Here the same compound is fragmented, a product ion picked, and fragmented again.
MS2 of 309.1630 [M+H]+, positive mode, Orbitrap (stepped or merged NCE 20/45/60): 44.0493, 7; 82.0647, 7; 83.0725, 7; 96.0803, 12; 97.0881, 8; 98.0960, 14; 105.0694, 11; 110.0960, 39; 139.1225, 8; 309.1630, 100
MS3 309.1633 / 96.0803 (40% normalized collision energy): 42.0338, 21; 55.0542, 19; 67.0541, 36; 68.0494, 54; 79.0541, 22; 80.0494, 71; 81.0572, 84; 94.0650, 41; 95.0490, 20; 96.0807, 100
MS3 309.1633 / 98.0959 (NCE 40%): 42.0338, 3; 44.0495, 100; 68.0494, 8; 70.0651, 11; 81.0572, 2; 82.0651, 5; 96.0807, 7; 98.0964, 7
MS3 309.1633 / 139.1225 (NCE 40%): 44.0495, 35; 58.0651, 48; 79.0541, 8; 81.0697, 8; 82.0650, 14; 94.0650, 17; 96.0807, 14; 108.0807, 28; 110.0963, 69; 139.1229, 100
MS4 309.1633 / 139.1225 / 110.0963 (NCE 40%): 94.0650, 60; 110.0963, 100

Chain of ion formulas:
C16H25N2O2S+, minus C10H15NO2S gives C6H10N+
C16H25N2O2S+, minus C10H13NO2S gives C6H12N+
C16H25N2O2S+, minus C8H10O2S gives C8H15N2+, minus CH3N gives C7H12N+
{"formula": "C16H24N2O2S", "smiles": "Cc1ccc(S(=O)(=O)N2CC3CCN(C)CC3C2)c(C)c1"}
